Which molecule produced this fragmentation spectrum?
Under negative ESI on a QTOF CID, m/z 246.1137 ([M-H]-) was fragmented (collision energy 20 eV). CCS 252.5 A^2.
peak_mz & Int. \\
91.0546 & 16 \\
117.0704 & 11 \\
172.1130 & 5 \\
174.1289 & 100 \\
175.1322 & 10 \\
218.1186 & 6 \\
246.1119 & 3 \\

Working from [M-H]-: M = 246.1137 + 1.0073 = 247.1210 Da.
Only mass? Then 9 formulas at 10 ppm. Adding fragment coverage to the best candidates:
C14H17NO3 +0.5 ppm, 93%
C12H19F2NS +1.4 ppm, 93%
C11H18FNO4 -4.1 ppm, 86%
Fragment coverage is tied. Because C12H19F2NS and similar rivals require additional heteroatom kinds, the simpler C14H17NO3 is chosen (+0.5 ppm; RDBE 7).
Diagnostic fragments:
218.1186 C13H16NO2-, loss of carbon monoxide (CO)
174.1289 C12H16N-, loss of C2O3
172.1130 C12H14N-, loss of C2H2O3
117.0704 C9H9-, loss of C5H7NO3
91.0546 C7H7-, loss of C7H9NO3
Fragment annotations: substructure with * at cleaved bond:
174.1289 *N1CCC(Cc2ccccc2)CC1
172.1130 *N1CCC(Cc2ccccc2)CC1
91.0546 *Cc1ccccc1
Match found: C14H17NO3 / O=C(O)C(=O)N1CCC(Cc2ccccc2)CC1
